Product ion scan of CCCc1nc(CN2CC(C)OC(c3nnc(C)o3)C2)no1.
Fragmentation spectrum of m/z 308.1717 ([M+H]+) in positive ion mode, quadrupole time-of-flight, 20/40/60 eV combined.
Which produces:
84.0816	3
111.0559	14
112.0763	40
196.1094	100
308.1727	4
